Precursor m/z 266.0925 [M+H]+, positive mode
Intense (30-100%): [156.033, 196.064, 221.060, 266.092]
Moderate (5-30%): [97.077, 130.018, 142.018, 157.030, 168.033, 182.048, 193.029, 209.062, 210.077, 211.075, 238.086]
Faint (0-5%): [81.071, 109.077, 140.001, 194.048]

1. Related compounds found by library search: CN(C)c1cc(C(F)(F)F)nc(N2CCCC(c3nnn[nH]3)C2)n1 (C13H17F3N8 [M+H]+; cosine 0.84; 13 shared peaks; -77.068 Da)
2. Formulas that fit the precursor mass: C12H15ClF3N (+2.7 ppm), C10H14F3N3S (-3.1 ppm), C10H12ClN7 (+3.6 ppm), C10H11F4N3O (+5.3 ppm), C7H16ClN7S (-9.1 ppm); 23 CHNOPSFCl formulas within 10 ppm
3. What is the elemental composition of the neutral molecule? C10H12ClN7
4. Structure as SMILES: C1CC(c2nnn[nH]2)CN(c2ncc(Cl)cn2)C1
5. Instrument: Bruker timsTOF Pro 2
6. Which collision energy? 20 eV
7. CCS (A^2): 154.6
